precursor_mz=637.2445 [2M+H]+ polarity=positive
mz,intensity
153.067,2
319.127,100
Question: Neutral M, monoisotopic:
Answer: 318.1180
Question: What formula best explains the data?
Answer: C17H16F2N2O2
Question: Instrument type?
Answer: Bruker timsTOF Pro 2
Question: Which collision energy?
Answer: 40 eV
Question: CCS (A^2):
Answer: 241.3
